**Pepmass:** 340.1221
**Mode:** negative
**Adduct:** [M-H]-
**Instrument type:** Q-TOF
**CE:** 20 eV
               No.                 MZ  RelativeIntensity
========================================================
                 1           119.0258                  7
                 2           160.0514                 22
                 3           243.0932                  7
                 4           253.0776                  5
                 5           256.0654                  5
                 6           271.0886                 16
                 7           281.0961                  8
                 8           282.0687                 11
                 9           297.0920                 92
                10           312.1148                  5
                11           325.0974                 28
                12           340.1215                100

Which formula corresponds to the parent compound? C17H16FN5O2. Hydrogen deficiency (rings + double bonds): 12. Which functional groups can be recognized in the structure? amide, methoxy, benzene ring, aryl fluoride. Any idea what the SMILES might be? COc1ccc(NC(=O)c2cc(F)ccc2C)cc1-n1nnnc1C.
